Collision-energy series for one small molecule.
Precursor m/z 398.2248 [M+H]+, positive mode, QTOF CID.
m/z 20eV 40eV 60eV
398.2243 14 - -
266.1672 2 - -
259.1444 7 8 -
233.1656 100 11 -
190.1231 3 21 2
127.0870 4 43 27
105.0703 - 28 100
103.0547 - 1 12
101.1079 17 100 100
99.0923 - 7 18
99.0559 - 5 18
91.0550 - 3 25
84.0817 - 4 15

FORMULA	C23H28FN3O2
SMILES	O=C(CCc1ccccc1)N1CCCN(C(=O)NCCc2ccc(F)cc2)CC1
